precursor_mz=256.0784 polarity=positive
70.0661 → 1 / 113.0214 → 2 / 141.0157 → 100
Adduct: [M+H]+
Formula: C12H11F2NO3
Precursor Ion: C12H12F2NO3+
Name: 2-[N-cyclopropyl-1-(2,5-difluorophenyl)formamido]acetic acid
Smiles: O=C(O)CN(C(=O)c1cc(F)ccc1F)C1CC1
Instrument: Bruker timsTOF Pro 2
Collision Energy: 20 eV
